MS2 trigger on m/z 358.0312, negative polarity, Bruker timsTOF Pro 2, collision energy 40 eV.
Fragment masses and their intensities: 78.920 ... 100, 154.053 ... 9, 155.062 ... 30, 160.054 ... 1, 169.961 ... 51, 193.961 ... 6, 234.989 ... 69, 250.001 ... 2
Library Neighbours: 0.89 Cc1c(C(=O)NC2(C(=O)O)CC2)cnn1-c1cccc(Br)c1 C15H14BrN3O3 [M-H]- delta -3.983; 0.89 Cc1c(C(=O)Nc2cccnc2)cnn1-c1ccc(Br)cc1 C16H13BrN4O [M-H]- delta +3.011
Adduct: [M-H]-
Formula: C15H14BrN5O
Precursor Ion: C15H13BrN5O-
Fragments: 234.989 C10H8BrN2-; 155.062 C10H7N2-; 154.053 C10H6N2-; 78.920 Br-
Groups: amide, benzene ring, pyrazole, aryl bromide
Smiles: Cc1c(C(=O)Nc2cnn(C)c2)cnn1-c1cccc(Br)c1
